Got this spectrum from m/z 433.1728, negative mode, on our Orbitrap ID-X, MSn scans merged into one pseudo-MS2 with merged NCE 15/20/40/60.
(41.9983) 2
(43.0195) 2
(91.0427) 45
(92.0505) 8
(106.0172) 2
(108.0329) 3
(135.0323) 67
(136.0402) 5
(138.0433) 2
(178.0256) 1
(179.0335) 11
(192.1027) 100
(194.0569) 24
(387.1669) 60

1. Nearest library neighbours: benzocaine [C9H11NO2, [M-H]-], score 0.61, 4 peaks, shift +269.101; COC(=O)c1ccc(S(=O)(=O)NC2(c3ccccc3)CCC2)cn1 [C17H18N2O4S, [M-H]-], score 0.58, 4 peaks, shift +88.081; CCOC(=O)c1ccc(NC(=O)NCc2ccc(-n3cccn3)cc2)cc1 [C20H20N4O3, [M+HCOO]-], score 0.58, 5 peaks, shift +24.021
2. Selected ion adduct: [M+HCOO]-
3. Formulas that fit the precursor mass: C19H24N4O5 (-0.2 ppm), C10H26FN8O5P (-0.5 ppm), C18H28O9 (+3.3 ppm), C12H21FN10O4 (+3.8 ppm); 49 CHNOPSFCl formulas within 5 ppm
4. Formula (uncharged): C19H24N4O5
5. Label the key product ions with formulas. 387.1669 C19H23N4O5-; 194.0569 C8H8N3O3-; 192.1027 C11H14NO2-; 179.0335 C7H5N3O3-; 136.0402 C7H6NO2-; 92.0505 C6H6N-; 91.0427 C6H5N-
6. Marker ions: 41.9983 = cyanate
7. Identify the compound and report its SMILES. CCCCOC(=O)c1ccc(NC(=O)CNC(=O)c2cn(C)nc2OC)cc1
